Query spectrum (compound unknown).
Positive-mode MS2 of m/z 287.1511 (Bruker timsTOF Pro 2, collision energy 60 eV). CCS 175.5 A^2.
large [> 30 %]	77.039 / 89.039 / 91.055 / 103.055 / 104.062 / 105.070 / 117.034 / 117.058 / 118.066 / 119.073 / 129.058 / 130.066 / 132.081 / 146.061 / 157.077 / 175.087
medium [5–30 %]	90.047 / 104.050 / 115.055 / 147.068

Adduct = [M+H]+
Neutral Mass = 286.1430
Precursor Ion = C15H19N4O2+
Fragments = 175.087 C10H11N2O+; 118.066 C8H8N+; 117.058 C8H7N+
Diagnostic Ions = 91.055 = benzyl/tropylium, 77.039 = phenyl
Formula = C15H18N4O2
Rdbe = 9
Groups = lactam, aniline nitrogen, benzene ring
Smiles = CC(C)c1noc(CNc2ccc3c(c2)CCNC3=O)n1
